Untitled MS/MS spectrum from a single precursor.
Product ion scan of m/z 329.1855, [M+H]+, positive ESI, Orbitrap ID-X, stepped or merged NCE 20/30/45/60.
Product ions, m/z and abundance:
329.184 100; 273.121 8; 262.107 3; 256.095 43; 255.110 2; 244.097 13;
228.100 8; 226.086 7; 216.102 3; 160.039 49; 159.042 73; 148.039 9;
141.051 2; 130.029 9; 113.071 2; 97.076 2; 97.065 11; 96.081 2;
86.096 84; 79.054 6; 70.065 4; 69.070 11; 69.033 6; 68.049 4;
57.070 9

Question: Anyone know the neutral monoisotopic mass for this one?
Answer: 328.1787
Question: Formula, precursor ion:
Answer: C19H25N2O3+
Question: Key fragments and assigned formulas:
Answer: 244.097 C14H14NO3+, 160.039 C9H6NO2+, 148.039 C8H6NO2+, 130.029 C8H4NO+, 97.065 C6H9O+, 86.096 C5H12N+, 69.070 C5H9+, 57.070 C4H9+
Question: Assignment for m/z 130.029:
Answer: C8H4NO+
Question: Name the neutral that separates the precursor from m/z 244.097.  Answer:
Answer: C5H11N
Question: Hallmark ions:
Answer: 57.070 = butyl cation
Question: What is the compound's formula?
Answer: C19H24N2O3
Question: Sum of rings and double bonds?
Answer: 9
Question: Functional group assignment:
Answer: amide, imide, benzene ring
Question: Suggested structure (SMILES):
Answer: O=C(CCCCCN1C(=O)c2ccccc2C1=O)NC1CCCC1
